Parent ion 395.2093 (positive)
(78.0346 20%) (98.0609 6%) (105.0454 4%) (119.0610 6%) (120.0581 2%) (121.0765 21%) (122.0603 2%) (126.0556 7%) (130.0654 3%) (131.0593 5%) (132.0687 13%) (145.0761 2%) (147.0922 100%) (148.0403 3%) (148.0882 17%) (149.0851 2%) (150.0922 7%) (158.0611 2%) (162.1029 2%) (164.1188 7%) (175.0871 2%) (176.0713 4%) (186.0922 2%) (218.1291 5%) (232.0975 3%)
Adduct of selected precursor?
[M+H]+
Candidate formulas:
C16H32Cl2N6O (+1.4 ppm), C20H23FN8 (-2.4 ppm), C22H26N4O3 (+3.9 ppm), C19H36ClO4P (-4.9 ppm), C16H31ClN4O5 (+9.5 ppm); 69 CHNOPSFCl formulas within 10 ppm
Neutral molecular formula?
C22H26N4O3
Peak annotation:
148.0882 C8H10N3+, 147.0922 C9H11N2+, 132.0687 C8H8N2+, 121.0765 C7H9N2+, 78.0346 C5H4N+
Total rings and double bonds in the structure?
12
Can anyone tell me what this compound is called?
1-(8-hydroxy-1,2,3,4-tetrahydroquinolin-1-yl)-4-[4-(pyridin-2-yl)piperazin-1-yl]butane-1,4-dione
In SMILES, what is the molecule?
O=C(CCC(=O)N1CCCc2cccc(O)c21)N1CCN(c2ccccn2)CC1
Instrument:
Bruker timsTOF Pro 2
Energy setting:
60 eV
